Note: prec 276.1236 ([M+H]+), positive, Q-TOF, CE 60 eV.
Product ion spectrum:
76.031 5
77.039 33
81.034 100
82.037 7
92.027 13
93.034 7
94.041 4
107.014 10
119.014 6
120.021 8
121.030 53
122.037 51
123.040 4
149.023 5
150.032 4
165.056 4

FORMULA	C15H17NO4
SMILES	c1(OC)cccc(C(=O)N(C)Cc2ccco2)c1OC
